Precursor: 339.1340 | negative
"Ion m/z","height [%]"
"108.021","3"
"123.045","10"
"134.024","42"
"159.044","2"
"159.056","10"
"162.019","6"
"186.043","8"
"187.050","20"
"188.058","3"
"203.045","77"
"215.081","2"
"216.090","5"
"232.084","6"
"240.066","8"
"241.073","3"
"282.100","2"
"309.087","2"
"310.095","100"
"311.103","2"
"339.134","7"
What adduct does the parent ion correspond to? [M-H]-
Based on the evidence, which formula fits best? C19H20N2O4
Fragment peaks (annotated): 310.095 C17H14N2O4-; 203.045 C10H7N2O3-; 187.050 C10H7N2O2-; 159.056 C9H7N2O-; 123.045 C7H7O2-
Which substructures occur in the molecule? phenol; methoxy; benzene ring; pyrazole
Top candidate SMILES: CCOc1ccc(-c2n[nH]c(C)c2Oc2cccc(OC)c2)c(O)c1
Instrument: Orbitrap ID-X
Which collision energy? NCE 45%
